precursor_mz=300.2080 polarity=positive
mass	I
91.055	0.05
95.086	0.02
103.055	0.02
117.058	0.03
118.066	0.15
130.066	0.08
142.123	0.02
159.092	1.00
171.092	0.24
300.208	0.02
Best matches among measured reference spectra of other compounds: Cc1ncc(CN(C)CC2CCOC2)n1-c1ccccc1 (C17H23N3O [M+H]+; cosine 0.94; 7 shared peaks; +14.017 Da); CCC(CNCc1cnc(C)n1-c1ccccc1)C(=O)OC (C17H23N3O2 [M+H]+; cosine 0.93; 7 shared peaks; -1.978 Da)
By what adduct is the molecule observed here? [M+H]+
What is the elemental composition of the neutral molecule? C18H25N3O
Does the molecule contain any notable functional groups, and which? alcohol, secondary amine, benzene ring, imidazole
What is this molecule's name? (1-methyl-2-{[(2-methyl-1-phenyl-1H-imidazol-5-yl)methyl]amino}cyclopentyl)methanol
Which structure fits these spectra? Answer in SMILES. Cc1ncc(CNC2CCCC2(C)CO)n1-c1ccccc1
Instrument: Bruker timsTOF Pro 2
Which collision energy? 40 eV
Collision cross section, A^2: 174.4
